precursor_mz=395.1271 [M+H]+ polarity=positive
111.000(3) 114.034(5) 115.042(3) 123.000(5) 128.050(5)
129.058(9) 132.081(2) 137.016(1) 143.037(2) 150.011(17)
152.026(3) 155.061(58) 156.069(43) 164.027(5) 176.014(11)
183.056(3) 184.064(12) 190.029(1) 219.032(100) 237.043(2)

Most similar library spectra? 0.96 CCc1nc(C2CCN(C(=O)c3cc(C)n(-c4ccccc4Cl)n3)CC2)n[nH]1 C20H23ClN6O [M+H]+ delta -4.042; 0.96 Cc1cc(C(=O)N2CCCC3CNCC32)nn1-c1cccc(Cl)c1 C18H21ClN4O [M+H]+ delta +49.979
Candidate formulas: C21H19ClN4O2 (+0.4 ppm), C12H20F5N4O3P (+1.3 ppm), C10H27ClN6O4S2 (-6.5 ppm), C13H26ClF2N2O5P (-9.6 ppm); 174 CHNOPSFCl formulas within 10 ppm
Suggest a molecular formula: C21H19ClN4O2
Annotated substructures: amide, lactam, benzene ring, pyrazole, aryl chloride
Inferred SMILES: Cc1cc(C(=O)Nc2ccc3c(c2)C(=O)N(C)CC3)nn1-c1cccc(Cl)c1
Instrument: Bruker timsTOF Pro 2
CE: 60 eV
Collision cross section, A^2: 206.2
